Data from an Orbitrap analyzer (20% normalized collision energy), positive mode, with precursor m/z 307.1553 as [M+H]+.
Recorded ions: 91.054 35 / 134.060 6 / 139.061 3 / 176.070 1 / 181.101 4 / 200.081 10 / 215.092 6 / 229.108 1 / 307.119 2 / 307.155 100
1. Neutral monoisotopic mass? 306.1481
2. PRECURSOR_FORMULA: C18H19N4O+
3. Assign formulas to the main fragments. 215.092 C11H11N4O+; 200.081 C11H10N3O+; 91.054 C7H7+
4. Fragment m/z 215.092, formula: C11H11N4O+
5. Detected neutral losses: C7H8 (toluene) to 215.092
6. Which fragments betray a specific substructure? 91.054 = benzyl/tropylium
7. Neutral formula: C18H18N4O
8. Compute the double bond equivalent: 12
9. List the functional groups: benzene ring; pyrimidine
10. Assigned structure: Nc1cc(=O)nc(N(Cc2ccccc2)Cc2ccccc2)[nH]1
